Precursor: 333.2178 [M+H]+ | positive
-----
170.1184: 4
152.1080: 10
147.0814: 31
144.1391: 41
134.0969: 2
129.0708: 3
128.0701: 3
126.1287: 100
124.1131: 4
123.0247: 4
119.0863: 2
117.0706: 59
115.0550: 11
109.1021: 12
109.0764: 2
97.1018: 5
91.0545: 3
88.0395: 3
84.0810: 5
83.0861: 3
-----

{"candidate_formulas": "C19H28N2O3 (+1.6 ppm), C14H28F4N2O2 (+5.5 ppm), C12H25FN8O2 (+6.2 ppm), C19H28F4 (-6.6 ppm), C15H24N8O (+9.7 ppm); 18 CHNOPSFCl formulas within 10 ppm", "formula": "C19H28N2O3", "fragments": "144.1391 C8H18NO+; 126.1287 C8H16N+; 117.0706 C9H9+", "smiles": "CC1(C)CC(O)CCN(C(=O)NCc2cccc3c2CCOC3)C1", "instrument": "Bruker timsTOF Pro 2", "collision_energy": "40 eV", "ccs": "180.1"}
